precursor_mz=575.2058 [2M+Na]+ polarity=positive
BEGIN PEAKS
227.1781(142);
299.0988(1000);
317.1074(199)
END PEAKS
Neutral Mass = 276.1086
Formula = C12H15F3N2O2
Instrument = Bruker timsTOF Pro 2
Collision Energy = 20 eV
Ccs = 238.5
